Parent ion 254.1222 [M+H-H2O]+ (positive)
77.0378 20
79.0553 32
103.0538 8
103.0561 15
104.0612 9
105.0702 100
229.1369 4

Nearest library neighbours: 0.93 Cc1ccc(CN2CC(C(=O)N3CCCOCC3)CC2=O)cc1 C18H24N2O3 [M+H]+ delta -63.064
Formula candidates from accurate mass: C11H18FN5S (-4.5 ppm), C13H21NO3S (+4.7 ppm), C8H19F2N5OS (-8.7 ppm), C10H19F2NO5 (+8.7 ppm); 17 CHNOPSFCl formulas within 10 ppm
From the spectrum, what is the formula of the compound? C13H21NO3S
Parent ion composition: C13H20NO2S+
Interpreted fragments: 105.0702 C8H9+; 104.0612 C8H8+; 103.0538 C8H7+; 77.0378 C6H5+
Which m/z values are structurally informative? 77.0378 = phenyl
What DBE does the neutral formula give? 4
What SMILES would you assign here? CCC(CCO)NS(=O)(=O)c1cc(C)ccc1C
Instrument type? Bruker timsTOF Pro 2
Collision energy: 40 eV
CCS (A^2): 151.8
